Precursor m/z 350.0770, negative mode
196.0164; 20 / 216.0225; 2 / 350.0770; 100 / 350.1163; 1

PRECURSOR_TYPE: [M-H]-. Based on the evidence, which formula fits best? C15H17ClF3NO3. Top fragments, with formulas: 196.0164 C9H7ClNO2-. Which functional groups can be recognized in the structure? amide; methoxy; benzene ring; trifluoromethyl; aryl chloride. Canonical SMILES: COCc1cc(Cl)ccc1NC(=O)C1(C(F)(F)F)CCOCC1. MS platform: Orbitrap ID-X. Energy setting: NCE 20%.
